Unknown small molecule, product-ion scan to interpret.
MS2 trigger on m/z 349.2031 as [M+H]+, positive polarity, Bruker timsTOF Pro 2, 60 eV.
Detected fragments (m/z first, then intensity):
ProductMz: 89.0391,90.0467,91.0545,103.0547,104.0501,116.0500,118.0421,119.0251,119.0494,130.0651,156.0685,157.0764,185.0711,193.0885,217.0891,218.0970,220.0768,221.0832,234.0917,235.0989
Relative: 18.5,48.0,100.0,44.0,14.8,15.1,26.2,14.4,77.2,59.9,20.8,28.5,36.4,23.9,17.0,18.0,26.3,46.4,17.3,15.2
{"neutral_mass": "348.1950", "formula": "C21H24N4O", "rdbe": "12", "smiles": "CN(C)CCc1ccc(NC(=O)c2cccc(Cn3ccnc3)c2)cc1"}
